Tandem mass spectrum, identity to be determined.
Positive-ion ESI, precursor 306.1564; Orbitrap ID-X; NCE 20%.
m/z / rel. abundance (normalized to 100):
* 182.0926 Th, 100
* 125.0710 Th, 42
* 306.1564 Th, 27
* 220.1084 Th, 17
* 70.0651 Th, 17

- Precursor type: [M+H]+
- Give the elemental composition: C14H19N5O3
- In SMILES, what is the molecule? Cc1cc(C)nc(OC2CCN(C(=O)N3CCNC3=O)C2)n1
